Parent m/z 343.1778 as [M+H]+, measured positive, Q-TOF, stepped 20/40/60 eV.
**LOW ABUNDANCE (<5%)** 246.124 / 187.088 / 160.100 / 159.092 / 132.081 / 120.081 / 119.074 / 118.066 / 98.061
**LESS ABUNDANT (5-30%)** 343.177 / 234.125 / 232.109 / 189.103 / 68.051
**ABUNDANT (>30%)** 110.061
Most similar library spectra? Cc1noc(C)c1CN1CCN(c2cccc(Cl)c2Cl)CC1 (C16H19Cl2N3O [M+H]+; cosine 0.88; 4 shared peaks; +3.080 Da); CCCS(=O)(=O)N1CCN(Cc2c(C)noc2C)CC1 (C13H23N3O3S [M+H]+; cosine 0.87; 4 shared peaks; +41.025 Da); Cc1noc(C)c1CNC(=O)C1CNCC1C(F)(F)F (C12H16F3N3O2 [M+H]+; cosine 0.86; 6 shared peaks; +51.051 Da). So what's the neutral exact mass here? 342.1692. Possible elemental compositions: C16H27N2O4P (-0.9 ppm), C16H19FN8 (-3.4 ppm), C18H22N4O3 (+3.9 ppm); 46 CHNOPSFCl formulas within 10 ppm. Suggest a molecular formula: C18H22N4O3. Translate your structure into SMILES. Cc1noc(C)c1CNC(=O)C(=O)N1CCN(c2ccccc2)CC1. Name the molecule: N-[(3,5-dimethyl-1,2-oxazol-4-yl)methyl]-2-oxo-2-(4-phenylpiperazin-1-yl)acetamide.
